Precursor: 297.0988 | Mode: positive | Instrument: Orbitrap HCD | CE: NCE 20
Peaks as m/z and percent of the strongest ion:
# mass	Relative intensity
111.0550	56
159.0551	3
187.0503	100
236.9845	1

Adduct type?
[M+H]+
Best-fit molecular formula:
C15H12N4O3
Rings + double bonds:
12
Propose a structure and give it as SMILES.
c1cc[nH]c(=O)c1NC(=O)Cc1n[nH]c(=O)c2ccccc12
